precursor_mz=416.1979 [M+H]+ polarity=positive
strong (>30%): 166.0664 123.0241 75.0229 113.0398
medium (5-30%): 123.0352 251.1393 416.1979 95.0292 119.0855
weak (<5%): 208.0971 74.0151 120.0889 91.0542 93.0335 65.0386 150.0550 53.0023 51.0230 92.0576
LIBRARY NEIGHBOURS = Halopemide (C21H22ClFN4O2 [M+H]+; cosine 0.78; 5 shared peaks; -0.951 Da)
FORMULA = C22H26FN3O4
FRAGMENTS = 251.1393 C13H19N2O3+, 166.0664 C9H9FNO+, 123.0241 C7H4FO+, 95.0292 C6H4F+, 75.0229 C6H3+
SMILES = O=C(NCCN1CCN(c2cccc3c2OCC(CO)O3)CC1)c1ccc(F)cc1
NAME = Flesinoxan
INSTRUMENT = Orbitrap ID-X, MSn scans merged into one pseudo-MS2
COLLISION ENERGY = NCE 20/40/45/60 merged
